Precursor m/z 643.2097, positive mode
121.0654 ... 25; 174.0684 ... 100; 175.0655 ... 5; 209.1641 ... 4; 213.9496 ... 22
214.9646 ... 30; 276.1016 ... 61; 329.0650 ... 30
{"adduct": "[2M+H]+", "formula": "C19H15NO4", "fragments": "276.1016 C18H14NO2+; 175.0655 C10H9NO2+; 121.0654 C8H9O+", "groups": "carboxylic acid, amide, benzene ring, furan", "name": "2-(1-benzofuran-2-carbonyl)-1,2,3,4-tetrahydroisoquinoline-1-carboxylic acid", "smiles": "O=C(O)C1c2ccccc2CCN1C(=O)c1cc2ccccc2o1", "instrument": "Bruker timsTOF Pro 2", "collision_energy": "60 eV", "ccs": "238.1"}
